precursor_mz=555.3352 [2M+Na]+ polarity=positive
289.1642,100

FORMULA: C13H22N4O2
INSTRUMENT: Bruker timsTOF Pro 2
COLLISION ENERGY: 40 eV
CCS: 232.5
